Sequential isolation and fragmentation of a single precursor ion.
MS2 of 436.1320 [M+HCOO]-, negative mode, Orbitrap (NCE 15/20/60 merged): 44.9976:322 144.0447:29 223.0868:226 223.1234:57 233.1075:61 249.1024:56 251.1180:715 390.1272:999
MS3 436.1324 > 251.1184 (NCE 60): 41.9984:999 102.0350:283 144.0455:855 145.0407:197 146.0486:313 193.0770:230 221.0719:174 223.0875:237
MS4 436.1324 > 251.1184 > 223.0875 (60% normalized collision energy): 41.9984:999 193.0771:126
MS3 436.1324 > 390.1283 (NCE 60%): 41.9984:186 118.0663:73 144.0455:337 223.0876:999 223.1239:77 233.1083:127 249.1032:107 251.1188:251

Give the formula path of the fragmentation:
C23H22N3O4S- -(C7H7NO3S)-> C16H15N2O- -(C2H4)-> C14H11N2O-
C23H22N3O4S- -(CH2O2)-> C22H20N3O2S-
Question: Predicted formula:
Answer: C22H21N3O2S
Question: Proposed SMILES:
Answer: O=C(NCc1cccs1)Nc1ccc2c(c1)N(C(=O)c1ccccc1)CCC2
